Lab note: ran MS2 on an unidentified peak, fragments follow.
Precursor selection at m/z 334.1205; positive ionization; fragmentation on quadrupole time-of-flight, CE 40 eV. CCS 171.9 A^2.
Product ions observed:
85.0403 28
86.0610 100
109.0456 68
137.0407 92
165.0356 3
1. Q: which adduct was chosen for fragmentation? [M+H]+
2. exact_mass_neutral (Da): 333.1125
3. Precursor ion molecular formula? C16H17FN3O4+
4. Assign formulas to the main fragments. 165.0356 C9H6FO2+; 137.0407 C8H6FO+; 109.0456 C7H6F+; 86.0610 C4H8NO+; 85.0403 C3H5N2O+
5. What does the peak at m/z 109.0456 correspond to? C7H6F+
6. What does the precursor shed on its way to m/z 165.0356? C7H11N3O2
7. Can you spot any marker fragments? 109.0456 = fluorobenzyl
8. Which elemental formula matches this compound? C16H16FN3O4
9. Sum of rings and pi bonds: 10
10. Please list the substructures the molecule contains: amide; benzene ring; morpholine; aryl fluoride
11. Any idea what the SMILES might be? Cc1nnc(C2COCCN2C(=O)C2Cc3cc(F)ccc3O2)o1
